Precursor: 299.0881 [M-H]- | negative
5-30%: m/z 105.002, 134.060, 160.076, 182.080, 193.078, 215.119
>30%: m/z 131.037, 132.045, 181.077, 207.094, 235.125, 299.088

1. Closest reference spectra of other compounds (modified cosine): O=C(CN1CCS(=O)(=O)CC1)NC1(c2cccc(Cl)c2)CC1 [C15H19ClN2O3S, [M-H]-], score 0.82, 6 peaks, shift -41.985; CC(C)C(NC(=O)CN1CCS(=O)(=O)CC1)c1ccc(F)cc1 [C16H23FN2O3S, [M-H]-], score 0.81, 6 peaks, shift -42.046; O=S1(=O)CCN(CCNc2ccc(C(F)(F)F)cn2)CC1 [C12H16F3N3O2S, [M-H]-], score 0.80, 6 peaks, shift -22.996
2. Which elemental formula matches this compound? C13H17FN2O3S
3. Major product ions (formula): 235.125 C13H16FN2O-; 207.094 C11H12FN2O-; 160.076 C10H10NO-; 132.045 C8H6NO-; 131.037 C8H5NO-
4. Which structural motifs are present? amide; sulfone; tertiary amine; benzene ring; aryl fluoride
5. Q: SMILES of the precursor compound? O=C(CN1CCS(=O)(=O)CC1)NCc1ccccc1F
6. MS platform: Bruker timsTOF Pro 2
7. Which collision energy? 20 eV
8. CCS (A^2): 167.4
